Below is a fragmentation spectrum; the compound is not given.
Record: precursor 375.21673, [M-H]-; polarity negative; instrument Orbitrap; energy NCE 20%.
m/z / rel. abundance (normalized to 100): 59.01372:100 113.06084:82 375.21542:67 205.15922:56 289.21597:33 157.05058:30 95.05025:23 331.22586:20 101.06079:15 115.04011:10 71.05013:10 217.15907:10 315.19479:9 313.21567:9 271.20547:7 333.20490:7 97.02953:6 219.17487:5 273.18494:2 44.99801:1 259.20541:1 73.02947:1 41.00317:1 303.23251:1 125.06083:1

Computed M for [M-H]-: 375.21673 + 1.0073 = 376.2240
For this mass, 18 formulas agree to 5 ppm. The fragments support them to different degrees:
C16H33N4O4P +0.2 ppm, 100%
C15H29FN6O4 +1.5 ppm, 100%
C20H34F2O2S -2.0 ppm, 94%
C22H32O5 -2.6 ppm, 100%
C15H32N6O3S -4.4 ppm, 97%
Parsimony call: C22H32O5 (-2.6 ppm, RDBE 7) beats C16H33N4O4P, which covers the fragments equally but needs more heteroatom kinds.
Formulas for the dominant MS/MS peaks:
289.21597 C19H29O2-, loss of C3H2O3
205.15922 C14H21O-, loss of C8H10O4
157.05058 C7H9O4-, loss of C15H22O
113.06084 C6H9O2-, loss of C16H22O3
59.01372 C2H3O2-, loss of C20H28O3; acetate or sugar cross-ring ion
Substructures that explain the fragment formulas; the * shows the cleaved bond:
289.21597 *C=C(CCC1C(C)=CC(=O)C2C(C)(C)CCCC12C)CO*
205.15922 *C1C(C)=CC(=O)C2C(C)(C)CCCC12C
157.05058 *CC(=CC(=O)O)COC(C)=O
59.01372 *OC(C)=O
Classify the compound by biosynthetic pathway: Terpenoids / Diterpenoids / Labdane diterpenoids
Identity: 16-Acetoxy-6-oxo-7,13-labdadien-15-oic acid, C22H32O5, structure CC(=O)OCC(=CC(=O)O)CCC1C(C)=CC(=O)C2C(C)(C)CCCC12C.
